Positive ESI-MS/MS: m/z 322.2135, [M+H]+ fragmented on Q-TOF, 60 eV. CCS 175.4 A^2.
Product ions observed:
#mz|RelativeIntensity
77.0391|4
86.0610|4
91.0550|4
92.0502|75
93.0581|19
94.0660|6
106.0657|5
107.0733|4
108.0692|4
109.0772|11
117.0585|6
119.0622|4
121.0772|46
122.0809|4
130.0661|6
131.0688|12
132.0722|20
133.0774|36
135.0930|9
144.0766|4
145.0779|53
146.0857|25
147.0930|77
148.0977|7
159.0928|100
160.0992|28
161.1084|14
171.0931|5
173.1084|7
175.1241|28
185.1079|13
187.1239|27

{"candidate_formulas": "C16H32ClNO3 (-2.6 ppm), C17H27N3O3 (+3.1 ppm), C15H29F2N3S (+3.7 ppm), C15H24FN7 (-4.7 ppm), C17H27F4N (-5.4 ppm); 15 CHNOPSFCl formulas within 10 ppm", "formula": "C17H27N3O3", "fragments": "159.0928 C10H11N2+; 147.0930 C9H11N2+; 92.0502 C6H6N+", "smiles": "C(OCC1CN(c2cc(C)ccn2)CC(C)(C)O1)C(=O)N(C)C"}
